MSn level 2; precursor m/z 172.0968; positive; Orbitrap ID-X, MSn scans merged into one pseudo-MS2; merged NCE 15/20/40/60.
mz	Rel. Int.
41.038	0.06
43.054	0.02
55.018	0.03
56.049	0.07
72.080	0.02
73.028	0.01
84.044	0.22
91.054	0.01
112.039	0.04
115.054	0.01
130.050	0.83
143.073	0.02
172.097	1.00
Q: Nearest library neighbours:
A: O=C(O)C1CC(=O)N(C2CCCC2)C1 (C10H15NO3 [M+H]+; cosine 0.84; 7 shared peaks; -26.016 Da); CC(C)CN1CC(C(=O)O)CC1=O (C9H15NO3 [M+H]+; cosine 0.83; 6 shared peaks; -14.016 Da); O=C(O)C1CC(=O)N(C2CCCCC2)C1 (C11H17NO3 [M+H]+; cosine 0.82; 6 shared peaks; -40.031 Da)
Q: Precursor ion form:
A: [M+H]+
Q: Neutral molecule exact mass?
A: 171.0895
Q: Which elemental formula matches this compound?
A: C8H13NO3
Q: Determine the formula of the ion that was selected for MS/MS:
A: C8H14NO3+
Q: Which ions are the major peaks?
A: 130.050 C5H8NO3+, 112.039 C5H6NO2+, 84.044 C4H6NO+, 56.049 C3H6N+, 41.038 C3H5+
Q: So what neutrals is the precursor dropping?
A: C3H6 (propene) to 130.050
Q: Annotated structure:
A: N1(C(C)C)CC(C(=O)O)CC1=O
